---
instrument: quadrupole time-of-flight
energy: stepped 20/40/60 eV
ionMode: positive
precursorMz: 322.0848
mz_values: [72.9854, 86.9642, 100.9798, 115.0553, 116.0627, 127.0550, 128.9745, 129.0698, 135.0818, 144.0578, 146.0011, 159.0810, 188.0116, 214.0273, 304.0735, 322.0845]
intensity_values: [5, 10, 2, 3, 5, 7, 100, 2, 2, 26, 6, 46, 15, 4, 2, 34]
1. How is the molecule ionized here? [M+H]+
2. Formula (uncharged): C16H16ClNO4
3. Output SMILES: COc1cccc(C2CC(O)CN2C(=O)c2ccoc2Cl)c1
